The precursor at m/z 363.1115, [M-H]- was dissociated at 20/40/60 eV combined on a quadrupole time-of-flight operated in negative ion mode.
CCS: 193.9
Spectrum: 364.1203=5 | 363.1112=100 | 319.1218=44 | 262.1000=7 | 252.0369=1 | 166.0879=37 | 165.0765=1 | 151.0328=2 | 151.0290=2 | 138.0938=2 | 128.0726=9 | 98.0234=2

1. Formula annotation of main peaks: 319.1218 C17H20ClN2O2-, 166.0879 C9H12NO2-, 128.0726 C6H10NO2-
2. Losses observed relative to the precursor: CO2 (carbon dioxide) to 319.1218
3. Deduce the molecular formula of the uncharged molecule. C18H21ClN2O4
4. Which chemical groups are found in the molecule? carboxylic acid; amide; lactam; benzene ring; piperidine; aryl chloride
5. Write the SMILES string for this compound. CN1C(=O)CC(C(=O)N2CCCC(C(=O)O)C2)C1c1cccc(Cl)c1
6. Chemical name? 1-[2-(3-chlorophenyl)-1-methyl-5-oxopyrrolidine-3-carbonyl]piperidine-3-carboxylic acid
